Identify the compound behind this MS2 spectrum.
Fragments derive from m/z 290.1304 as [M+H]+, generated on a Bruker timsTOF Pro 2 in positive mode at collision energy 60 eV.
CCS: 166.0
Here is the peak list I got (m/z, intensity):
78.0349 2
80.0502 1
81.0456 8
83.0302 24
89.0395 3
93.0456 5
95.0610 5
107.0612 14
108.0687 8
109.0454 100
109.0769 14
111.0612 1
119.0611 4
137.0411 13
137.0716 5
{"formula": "C15H16FN3O2", "smiles": "Fc1cccc(C(=O)NC2(c3ncc[nH]3)CCOC2)c1C"}
